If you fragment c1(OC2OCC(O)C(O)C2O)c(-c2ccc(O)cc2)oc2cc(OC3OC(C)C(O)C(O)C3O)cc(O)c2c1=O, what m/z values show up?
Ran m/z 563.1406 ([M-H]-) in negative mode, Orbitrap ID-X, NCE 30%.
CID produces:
> 30 %:
285.0389,430.0889,431.0969
5–30 %:
283.0233,417.0815,563.1360
